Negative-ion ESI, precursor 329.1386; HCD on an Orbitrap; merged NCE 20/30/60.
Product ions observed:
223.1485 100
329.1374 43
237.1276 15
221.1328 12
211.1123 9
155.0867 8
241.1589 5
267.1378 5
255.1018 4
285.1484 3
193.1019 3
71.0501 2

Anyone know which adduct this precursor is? [M-H]-. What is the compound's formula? C19H22O5. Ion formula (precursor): C19H21O5-. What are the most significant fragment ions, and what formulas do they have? 267.1378 C18H19O2-, 255.1018 C16H15O3-, 241.1589 C17H21O-, 237.1276 C17H17O-, 223.1485 C17H19-, 221.1328 C17H17-, 211.1123 C15H15O-, 155.0867 C12H11-. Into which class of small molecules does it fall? Lipids and lipid-like molecules > Prenol lipids > Diterpenoids. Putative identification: Gibberellin A7. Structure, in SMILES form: C=C1CC23CC1CCC2C12C=CC(O)C(C)(C(=O)O1)C2C3C(=O)O. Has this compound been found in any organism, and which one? Fusarium fujikuroi, Pseudotsuga menziesii.
